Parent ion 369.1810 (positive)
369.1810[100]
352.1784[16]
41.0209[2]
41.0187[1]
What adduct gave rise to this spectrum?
[M+H]+
Give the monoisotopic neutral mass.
368.1736
Give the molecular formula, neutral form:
C21H24N2O4
Which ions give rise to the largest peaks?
352.1784 C21H24N2O3+
Molecular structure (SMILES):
COc1cc2c(cc1OC)N1C(=O)CC34C=CC[N+]5([O-])CCC2C(CC3)C145
Which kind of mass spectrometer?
Orbitrap ID-X
Collision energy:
NCE 20
